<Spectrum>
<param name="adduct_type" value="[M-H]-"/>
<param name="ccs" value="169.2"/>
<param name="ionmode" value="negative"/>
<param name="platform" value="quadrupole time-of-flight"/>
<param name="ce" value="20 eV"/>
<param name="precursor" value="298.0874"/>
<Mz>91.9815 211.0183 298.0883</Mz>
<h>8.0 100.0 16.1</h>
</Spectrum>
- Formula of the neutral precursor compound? C12H17N3O4S
- Main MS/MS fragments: 211.0183 C8H7N2O3S-; 91.9815 CH2NO2S-
- Anyone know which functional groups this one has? amide; sulfonamide; benzene ring; morpholine
- Proposed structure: C(NS(=O)(=O)N1CCOCC1)C(=O)Nc1ccccc1
